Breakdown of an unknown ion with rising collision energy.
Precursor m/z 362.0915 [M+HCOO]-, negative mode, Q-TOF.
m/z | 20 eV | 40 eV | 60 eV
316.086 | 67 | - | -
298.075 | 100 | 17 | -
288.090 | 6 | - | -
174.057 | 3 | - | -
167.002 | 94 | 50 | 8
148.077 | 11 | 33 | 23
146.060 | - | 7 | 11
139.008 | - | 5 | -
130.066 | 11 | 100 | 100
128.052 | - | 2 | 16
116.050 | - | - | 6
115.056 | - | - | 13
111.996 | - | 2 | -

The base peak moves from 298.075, C16H13ClN3O-, at the lowest energy to 130.066, C9H8N-, at the highest.
- Anyone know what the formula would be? C16H16ClN3O2
- Top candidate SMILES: O=C(NCc1ccc(Cl)cn1)NC1c2ccccc2CC1O
